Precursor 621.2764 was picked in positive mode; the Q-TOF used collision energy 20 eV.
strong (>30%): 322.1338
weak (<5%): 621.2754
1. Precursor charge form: [2M+Na]+
2. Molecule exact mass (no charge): 299.1434
3. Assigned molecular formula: C17H18FN3O
4. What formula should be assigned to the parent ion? C34H36F2N6NaO2+
